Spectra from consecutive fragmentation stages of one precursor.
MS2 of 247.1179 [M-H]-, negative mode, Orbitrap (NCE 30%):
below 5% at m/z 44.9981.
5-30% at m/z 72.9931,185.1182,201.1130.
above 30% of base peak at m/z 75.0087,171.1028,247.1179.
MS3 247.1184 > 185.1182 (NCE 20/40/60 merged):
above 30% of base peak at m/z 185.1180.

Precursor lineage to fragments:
C11H19O6- -(CH2O3)-> C10H17O3-
{"formula": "C11H20O6", "class": "Organic acids and derivatives > Hydroxy acids and derivatives", "smiles": "OC(=O)CCCCCCCC(O)C(O)C(=O)O", "name": "2,3-Dihydroxyundecanedioic acid"}
